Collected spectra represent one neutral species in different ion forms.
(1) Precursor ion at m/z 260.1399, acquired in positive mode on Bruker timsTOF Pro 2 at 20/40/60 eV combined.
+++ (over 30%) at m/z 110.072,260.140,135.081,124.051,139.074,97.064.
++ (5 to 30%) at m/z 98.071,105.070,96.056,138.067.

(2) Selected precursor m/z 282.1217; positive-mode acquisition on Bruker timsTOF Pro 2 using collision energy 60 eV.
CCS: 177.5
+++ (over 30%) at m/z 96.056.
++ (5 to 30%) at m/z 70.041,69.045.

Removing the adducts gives 259.1326 from 260.1399 as [M+H]+, 259.1325 from 282.1217 as [M+Na]+.
1. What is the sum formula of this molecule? C14H17N3O2
2. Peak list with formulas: from the [M+Na]+ precursor, 96.056 C4H6N3+; 69.045 C3H5N2+
3. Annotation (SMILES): Cc1ccc(OCC(=O)Nc2c[nH]nc2C)cc1C
